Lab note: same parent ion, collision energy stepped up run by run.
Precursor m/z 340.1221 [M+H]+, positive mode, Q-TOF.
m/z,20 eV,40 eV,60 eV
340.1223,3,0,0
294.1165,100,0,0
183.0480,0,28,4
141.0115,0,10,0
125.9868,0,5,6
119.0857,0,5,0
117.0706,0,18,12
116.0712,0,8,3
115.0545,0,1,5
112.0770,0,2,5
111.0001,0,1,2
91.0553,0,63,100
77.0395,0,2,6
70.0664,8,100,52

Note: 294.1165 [C15H20NO3S+] is the top peak at low CE, replaced by 91.0553 [C7H7+] once the energy is high.
{"fragments": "294.1165 C15H20NO3S+; 183.0480 C9H11O2S+; 117.0706 C9H9+; 91.0553 C7H7+; 70.0664 C4H8N+", "formula": "C16H21NO5S", "smiles": "O=C(O)C1CCCN1C(=O)CS(=O)(=O)CCCc1ccccc1"}
